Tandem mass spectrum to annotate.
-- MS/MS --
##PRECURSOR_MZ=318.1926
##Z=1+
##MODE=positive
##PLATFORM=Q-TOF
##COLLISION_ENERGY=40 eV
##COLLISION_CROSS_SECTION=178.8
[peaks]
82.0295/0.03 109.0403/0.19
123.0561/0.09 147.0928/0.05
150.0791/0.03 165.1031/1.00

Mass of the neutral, [M+H]+ basis: 318.1926 - 1.0073 = 317.1853 Da
Of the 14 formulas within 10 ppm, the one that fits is C16H23N5O2 (+0.5 ppm, RDBE 8).
What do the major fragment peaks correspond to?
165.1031 C9H13N2O+, loss of C7H11N3O
147.0928 C9H11N2+, loss of C7H13N3O2
123.0561 C6H7N2O+, loss of C10H17N3O
109.0403 C5H5N2O+, loss of C11H19N3O
The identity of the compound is Cc1noc(C2CCN(C(=O)c3cn(C)nc3C(C)(C)C)C2)n1, formula C16H23N5O2.
